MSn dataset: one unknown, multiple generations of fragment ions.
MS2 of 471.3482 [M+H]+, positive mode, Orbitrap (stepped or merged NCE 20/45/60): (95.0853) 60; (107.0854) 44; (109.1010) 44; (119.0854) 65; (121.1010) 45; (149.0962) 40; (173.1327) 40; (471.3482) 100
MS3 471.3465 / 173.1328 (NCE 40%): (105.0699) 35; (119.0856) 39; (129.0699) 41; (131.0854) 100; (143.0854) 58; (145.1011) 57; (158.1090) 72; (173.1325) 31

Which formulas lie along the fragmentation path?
C30H47O4+, minus C17H30O4 gives C13H17+
What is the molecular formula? C30H46O4. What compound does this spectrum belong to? 11-Keto-beta-boswellic acid. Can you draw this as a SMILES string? CC1CCC2(C)CCC3(C)C(=CC(=O)C4C5(C)CCC(O)C(C)(C(=O)O)C5CCC43C)C2C1C.
